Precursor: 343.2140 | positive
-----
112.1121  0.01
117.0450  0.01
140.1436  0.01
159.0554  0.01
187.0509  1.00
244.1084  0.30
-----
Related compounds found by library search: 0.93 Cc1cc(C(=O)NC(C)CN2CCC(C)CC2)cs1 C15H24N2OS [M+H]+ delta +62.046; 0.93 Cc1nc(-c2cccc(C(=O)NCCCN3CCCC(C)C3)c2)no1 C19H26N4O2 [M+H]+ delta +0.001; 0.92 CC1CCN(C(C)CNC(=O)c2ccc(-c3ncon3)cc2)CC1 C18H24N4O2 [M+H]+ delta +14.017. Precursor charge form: [M+H]+. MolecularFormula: C19H26N4O2. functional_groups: amide; tertiary amine; benzene ring; piperidine. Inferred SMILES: Cc1nc(-c2ccc(C(=O)NCCCN3CCCC(C)C3)cc2)no1. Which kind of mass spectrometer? Bruker timsTOF Pro 2. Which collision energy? 40 eV. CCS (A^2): 189.9.
